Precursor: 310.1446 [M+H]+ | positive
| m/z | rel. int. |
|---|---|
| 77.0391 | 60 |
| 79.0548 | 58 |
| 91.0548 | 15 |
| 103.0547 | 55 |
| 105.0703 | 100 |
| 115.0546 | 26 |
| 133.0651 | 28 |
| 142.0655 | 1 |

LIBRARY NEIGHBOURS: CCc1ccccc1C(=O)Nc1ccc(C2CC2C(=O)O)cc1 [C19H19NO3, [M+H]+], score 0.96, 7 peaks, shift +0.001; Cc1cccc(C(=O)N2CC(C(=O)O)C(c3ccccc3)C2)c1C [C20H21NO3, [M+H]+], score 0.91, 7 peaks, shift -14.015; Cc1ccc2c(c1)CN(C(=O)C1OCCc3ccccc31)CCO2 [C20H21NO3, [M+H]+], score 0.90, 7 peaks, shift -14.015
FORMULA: C19H19NO3
FRAGMENTS: 133.0651 C9H9O+; 105.0703 C8H9+; 103.0547 C8H7+; 79.0548 C6H7+; 77.0391 C6H5+
RDBE: 11
SMILES: CCc1ccccc1C(=O)N1CCc2cccc(C(=O)O)c2C1
NAME: 2-(2-ethylbenzoyl)-1,2,3,4-tetrahydroisoquinoline-8-carboxylic acid
INSTRUMENT: Bruker timsTOF Pro 2
COLLISION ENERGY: 60 eV
CCS: 169.2
